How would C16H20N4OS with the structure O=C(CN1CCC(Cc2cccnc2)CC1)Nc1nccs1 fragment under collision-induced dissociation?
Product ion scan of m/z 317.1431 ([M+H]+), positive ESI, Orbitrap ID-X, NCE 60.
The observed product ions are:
189.1387	999	C12H17N2+
146.0963	547	C10H12N+
131.0728	88	C9H9N+
118.0648	100	C8H8N+
96.0805	132	C6H10N+
92.0492	379	C6H6N+
70.0648	843	C4H8N+
44.0493	167	C2H6N+
